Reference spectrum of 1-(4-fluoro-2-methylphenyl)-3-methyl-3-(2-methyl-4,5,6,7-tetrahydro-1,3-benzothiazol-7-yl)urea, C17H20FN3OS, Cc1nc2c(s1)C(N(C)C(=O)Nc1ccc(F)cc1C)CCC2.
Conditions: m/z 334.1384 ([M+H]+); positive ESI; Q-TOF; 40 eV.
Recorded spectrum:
Mz = np.array([334.139, 183.096, 152.053, 142.069, 126.038, 124.056, 114.038, 112.026, 111.027, 108.082, 85.011, 70.066])
y = np.array([7, 82, 100, 5, 76, 5, 8, 3, 15, 3, 28, 40])
annotation = ["C17H21FN3OS+", "C9H15N2S+", "C8H10NS+", "C7H12NS+", "C6H8NS+", "C7H7FN+", "C5H8NS+", "", "C6H7S+", "", "", "C4H8N+"]
CCS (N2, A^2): 181.8
